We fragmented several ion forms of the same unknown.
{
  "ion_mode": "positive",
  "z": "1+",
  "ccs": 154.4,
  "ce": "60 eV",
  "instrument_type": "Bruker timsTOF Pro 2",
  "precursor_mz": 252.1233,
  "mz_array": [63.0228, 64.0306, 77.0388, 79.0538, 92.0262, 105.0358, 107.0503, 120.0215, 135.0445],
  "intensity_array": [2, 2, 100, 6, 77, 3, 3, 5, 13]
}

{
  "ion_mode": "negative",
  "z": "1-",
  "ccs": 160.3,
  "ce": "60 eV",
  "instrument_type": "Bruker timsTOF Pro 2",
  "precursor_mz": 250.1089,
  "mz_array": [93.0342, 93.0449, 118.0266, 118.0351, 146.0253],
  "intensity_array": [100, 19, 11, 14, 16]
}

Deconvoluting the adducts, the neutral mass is 251.1160 from 252.1233 as [M+H]+, 251.1162 from 250.1089 as [M-H]-.
FORMULA	C13H17NO4
FRAGMENTS	from the [M+H]+ precursor, 135.0445 C8H7O2+; 120.0215 C7H4O2+; 92.0262 C6H4O+; 79.0538 C6H7+; 77.0388 C6H5+
SMILES	COc1ccccc1C(=O)NC(C(=O)O)C(C)C
